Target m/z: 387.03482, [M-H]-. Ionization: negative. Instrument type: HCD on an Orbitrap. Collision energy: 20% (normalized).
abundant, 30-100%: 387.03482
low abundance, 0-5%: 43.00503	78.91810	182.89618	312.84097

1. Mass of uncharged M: 388.0423
2. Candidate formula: C18H17BrN2O3
3. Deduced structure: COc1cc(NC(=O)c2cccc(Br)c2)ccc1N1CCCC1=O
